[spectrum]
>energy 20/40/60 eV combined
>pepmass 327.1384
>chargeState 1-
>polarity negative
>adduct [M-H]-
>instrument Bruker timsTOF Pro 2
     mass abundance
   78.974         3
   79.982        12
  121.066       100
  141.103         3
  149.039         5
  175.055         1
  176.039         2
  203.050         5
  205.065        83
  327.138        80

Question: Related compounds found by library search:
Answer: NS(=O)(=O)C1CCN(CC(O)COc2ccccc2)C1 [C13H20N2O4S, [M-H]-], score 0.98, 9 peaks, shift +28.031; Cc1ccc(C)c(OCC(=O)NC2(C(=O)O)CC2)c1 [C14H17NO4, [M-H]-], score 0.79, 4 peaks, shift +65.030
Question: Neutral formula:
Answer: C15H24N2O4S
Question: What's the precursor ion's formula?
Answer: C15H23N2O4S-
Question: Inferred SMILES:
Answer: Cc1ccc(C)c(OCC(O)CN2CCC(S(N)(=O)=O)C2)c1
